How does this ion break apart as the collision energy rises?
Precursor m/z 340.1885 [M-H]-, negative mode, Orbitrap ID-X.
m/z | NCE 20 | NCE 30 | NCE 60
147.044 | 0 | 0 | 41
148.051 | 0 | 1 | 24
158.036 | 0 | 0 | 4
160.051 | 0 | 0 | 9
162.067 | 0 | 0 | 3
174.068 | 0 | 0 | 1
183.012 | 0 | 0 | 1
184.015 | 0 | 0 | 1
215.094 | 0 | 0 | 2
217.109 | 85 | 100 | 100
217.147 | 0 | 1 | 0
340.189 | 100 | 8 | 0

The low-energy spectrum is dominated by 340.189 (C17H22N7O-), the high-energy spectrum by 217.109 (C11H13N4O-).
Determine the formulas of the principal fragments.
217.109 C11H13N4O-; 148.051 C7H6N3O-; 147.044 C7H5N3O-
Assigned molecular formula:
C17H23N7O
SMILES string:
CC(C)c1n[nH]c(CN2CCN(c3cccc4[nH]c(=O)[nH]c34)CC2)n1
